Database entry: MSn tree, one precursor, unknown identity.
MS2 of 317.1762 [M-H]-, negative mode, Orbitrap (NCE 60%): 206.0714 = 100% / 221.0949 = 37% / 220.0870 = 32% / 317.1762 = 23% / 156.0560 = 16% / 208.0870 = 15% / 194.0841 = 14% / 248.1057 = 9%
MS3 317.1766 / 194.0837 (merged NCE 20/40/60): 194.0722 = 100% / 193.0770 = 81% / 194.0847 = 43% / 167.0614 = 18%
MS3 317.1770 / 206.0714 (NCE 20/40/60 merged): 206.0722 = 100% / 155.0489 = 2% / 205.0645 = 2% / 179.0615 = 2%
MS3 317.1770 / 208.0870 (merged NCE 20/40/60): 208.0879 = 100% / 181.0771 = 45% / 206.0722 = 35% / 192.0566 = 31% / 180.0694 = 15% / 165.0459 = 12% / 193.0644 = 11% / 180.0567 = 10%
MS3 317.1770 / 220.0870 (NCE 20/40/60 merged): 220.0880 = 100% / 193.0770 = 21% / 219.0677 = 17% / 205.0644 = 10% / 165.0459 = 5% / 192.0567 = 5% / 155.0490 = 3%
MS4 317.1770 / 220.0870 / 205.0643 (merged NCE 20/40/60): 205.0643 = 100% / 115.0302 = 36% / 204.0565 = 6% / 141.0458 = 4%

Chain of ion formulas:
C20H21N4-, minus C7H13N gives C13H8N3-
C20H21N4-, minus C7H11N gives C13H10N3-
C20H21N4-, minus C6H11N gives C14H10N3-, minus CH3 gives C13H7N3-
Formula	C20H22N4
Smiles	CCCc1cc(NC2CCCC2)n2c(nc3ccccc32)c1C#N
